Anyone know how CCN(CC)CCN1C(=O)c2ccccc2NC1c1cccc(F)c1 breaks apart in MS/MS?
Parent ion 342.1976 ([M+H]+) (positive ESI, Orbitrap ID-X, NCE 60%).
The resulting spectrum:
m/z	相対強度	帰属
45.033	3
100.112	5	C6H14N+
129.044	12	C8H5N2+
130.029	3	C8H4NO+
147.055	3	C8H7N2O+
198.072	4	C13H9FN+
205.076	8	C14H9N2+
222.071	6	C15H9FN+
225.082	100	C14H10FN2+
226.066	32	C14H9FNO+
237.139	3
239.098	10	C15H12FN2+
241.079	2
269.109	27	C16H14FN2O+
